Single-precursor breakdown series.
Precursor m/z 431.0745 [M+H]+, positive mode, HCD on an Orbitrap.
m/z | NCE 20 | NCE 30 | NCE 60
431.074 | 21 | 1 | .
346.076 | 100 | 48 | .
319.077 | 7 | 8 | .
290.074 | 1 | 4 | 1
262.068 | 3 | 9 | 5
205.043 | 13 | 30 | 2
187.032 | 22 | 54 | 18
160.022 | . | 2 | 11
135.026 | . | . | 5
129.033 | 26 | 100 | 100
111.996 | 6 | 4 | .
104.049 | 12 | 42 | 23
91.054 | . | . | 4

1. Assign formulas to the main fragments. 346.076 C18H12N5OS+; 160.022 C9H6NS+
2. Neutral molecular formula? C21H14N6OS2
3. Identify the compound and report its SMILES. O=c1c(N=Nc2nccs2)c(-c2ccccc2)[nH]n1-c1nc(-c2ccccc2)cs1
4. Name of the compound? BTSA1
